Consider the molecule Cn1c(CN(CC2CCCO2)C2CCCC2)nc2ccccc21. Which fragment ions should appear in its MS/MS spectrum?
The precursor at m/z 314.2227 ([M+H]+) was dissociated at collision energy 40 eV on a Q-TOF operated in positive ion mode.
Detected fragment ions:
• 70.066 352 [C4H8N+]
• 83.050 48 [C5H7O+]
• 85.065 36 [C5H9O+]
• 86.061 24
• 96.081 26 [C6H10N+]
• 114.092 676 [C6H12NO+]
• 133.077 21 [C8H9N2+]
• 138.128 21 [C9H16N+]
• 145.076 324 [C9H9N2+]
• 182.154 999 [C11H20NO+]
CCS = 177.6
